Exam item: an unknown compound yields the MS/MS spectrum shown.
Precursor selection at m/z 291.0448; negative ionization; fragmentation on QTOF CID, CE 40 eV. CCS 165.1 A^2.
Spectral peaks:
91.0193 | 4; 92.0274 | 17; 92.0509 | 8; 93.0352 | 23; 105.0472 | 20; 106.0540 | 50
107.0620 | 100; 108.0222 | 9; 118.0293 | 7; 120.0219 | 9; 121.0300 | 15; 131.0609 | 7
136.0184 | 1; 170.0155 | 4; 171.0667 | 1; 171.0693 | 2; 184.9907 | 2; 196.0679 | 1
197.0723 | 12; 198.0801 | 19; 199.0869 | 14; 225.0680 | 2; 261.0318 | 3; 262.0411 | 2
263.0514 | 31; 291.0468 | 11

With [M-H]- as the ion type, we get M = 291.0448 + 1.0073 = 292.0521.
Candidate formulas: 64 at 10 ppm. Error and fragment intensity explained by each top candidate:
C13H12N2O4S +1.0 ppm, 100%
C12H10FN4O2P -1.6 ppm, 89%
C10H13FN2O5S -2.9 ppm, 99%
C8H13ClN6O2S +4.0 ppm, 96%
C8H12F4N2O3S +5.5 ppm, 90%
Anyone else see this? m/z 261.0318 fits C12H9N2O3S- from C13H12N2O4S but nothing from C10H13FN2O5S.
Scoring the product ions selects C13H12N2O4S (mass error +1.0 ppm, RDBE 9).
Interpreting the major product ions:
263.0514 C12H11N2O3S-, loss of carbon monoxide (CO)
121.0300 C7H5O2-, loss of C6H6N2O2S
120.0219 C7H4O2-, loss of C6H7N2O2S
108.0222 C6H4O2-, loss of C7H7N2O2S
107.0620 C6H7N2-, loss of C7H4O4S
106.0540 C6H6N2-, loss of C7H5O4S
105.0472 C6H5N2-, loss of C7H6O4S
93.0352 C6H5O-, loss of C7H6N2O3S
92.0274 C6H4O-, loss of C7H7N2O3S
The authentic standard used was N-(5-methylpyridin-3-yl)-1,3-dioxaindane-5-sulfonamide, C13H12N2O4S, SMILES Cc1cncc(NS(=O)(=O)c2ccc3c(c2)OCO3)c1.
